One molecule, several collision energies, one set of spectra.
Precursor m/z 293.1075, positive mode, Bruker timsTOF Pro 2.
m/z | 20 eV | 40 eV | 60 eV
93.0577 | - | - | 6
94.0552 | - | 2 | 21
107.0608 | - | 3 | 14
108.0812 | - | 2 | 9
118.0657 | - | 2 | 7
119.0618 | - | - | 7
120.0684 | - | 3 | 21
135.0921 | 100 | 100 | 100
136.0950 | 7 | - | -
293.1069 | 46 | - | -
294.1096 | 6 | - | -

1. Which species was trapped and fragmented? [M+H]+
2. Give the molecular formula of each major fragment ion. 135.0921 C8H11N2+, 120.0684 C7H8N2+, 107.0608 C6H7N2+
3. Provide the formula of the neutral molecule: C13H16N4O2S
4. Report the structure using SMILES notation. O=S(=O)(NCc1cn2c(n1)CCCC2)c1cccnc1
5. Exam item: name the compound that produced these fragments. N-({5H,6H,7H,8H-imidazo[1,2-a]pyridin-2-yl}methyl)pyridine-3-sulfonamide
